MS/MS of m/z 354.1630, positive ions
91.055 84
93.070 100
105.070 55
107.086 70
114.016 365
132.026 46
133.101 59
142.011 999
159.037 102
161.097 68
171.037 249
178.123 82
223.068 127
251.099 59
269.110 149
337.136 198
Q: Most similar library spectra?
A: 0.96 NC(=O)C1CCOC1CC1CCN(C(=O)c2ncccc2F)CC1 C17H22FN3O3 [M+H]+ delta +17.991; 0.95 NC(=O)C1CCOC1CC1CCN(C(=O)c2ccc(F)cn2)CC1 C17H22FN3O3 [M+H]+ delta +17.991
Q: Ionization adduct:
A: [M+H]+
Q: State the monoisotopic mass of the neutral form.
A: 353.1551
Q: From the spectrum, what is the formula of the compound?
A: C17H21F2N3O3
Q: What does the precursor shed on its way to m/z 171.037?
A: C10H17NO2
Q: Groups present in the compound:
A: amide, pyridine, piperidine, aryl fluoride
Q: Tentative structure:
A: NC(=O)C1CCOC1CC1CCN(C(=O)c2ncc(F)cc2F)CC1
Q: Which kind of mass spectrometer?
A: Bruker timsTOF Pro 2
Q: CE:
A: 40 eV
Q: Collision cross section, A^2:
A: 171.8
